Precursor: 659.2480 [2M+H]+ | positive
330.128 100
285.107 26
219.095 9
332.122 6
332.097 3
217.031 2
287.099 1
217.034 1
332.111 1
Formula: C17H19N3O2S
Fragments: 285.107 C16H17N2OS+, 219.095 C12H15N2S+
Smiles: s1c(NC(=O)C2CCC(=O)N2)nc(C)c1Cc1cccc(C)c1
Instrument: Bruker timsTOF Pro 2
Collision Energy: 40 eV
Ccs: 265.8
